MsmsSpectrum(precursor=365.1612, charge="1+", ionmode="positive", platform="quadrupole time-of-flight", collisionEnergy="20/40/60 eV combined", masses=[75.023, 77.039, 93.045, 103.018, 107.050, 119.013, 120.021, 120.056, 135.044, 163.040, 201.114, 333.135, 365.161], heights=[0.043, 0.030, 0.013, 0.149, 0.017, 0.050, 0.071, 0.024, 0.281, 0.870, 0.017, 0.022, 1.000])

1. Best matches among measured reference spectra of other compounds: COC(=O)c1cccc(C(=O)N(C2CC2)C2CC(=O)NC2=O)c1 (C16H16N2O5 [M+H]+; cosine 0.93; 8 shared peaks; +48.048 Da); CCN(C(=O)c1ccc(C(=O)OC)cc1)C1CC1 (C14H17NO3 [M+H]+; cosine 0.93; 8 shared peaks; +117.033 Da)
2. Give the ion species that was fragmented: [M+H]+
3. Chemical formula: C20H20N4O3
4. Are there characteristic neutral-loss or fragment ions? 77.039 = phenyl
5. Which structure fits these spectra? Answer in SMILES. COC(=O)c1ccc(C(=O)N2CCC(c3nnc4ccccn34)CC2)cc1
6. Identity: methyl 4-(4-{[1,2,4]triazolo[4,3-a]pyridin-3-yl}piperidine-1-carbonyl)benzoate
